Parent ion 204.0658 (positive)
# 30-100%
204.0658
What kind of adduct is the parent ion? [M+H]+. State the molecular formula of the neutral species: C11H9NO3. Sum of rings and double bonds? 8. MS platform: Orbitrap ID-X. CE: NCE 20%.
